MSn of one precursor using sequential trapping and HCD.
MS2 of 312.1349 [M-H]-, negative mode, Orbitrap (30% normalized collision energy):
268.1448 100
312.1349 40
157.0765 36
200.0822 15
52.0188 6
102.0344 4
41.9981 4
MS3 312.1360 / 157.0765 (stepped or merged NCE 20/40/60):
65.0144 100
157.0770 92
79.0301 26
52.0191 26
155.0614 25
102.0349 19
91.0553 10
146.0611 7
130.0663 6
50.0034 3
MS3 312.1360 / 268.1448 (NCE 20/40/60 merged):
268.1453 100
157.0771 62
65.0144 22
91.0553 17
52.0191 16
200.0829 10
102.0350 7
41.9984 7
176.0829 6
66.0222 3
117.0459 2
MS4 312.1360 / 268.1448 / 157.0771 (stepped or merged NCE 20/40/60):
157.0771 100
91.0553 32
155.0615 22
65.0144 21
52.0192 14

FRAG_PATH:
C17H18N3O3-, minus C7H9NO3 gives C10H9N2-
C17H18N3O3-, minus CO2 gives C16H18N3O-, minus C6H9NO gives C10H9N2-
{"formula": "C17H19N3O3", "smiles": "O=C(O)C1CCCN(C(=O)c2cnn(Cc3ccccc3)c2)C1"}
